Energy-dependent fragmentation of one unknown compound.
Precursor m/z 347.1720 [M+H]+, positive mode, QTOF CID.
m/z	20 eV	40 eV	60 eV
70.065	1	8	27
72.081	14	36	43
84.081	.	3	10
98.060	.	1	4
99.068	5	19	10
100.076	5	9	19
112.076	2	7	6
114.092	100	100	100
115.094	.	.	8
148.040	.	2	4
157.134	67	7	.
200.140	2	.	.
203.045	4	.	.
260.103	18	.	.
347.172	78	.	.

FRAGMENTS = 260.103 C13H14N3O3+; 157.134 C8H17N2O+; 114.092 C6H12NO+; 100.076 C5H10NO+; 84.081 C5H10N+; 72.081 C4H10N+; 70.065 C4H8N+
FORMULA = C17H22N4O4
NAME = {[3-(1,3-dioxaindan-5-yl)-1,2,4-oxadiazol-5-yl]methyl}(methyl)[2-(morpholin-4-yl)ethyl]amine
SMILES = CN(CCN1CCOCC1)Cc1nc(-c2ccc3c(c2)OCO3)no1
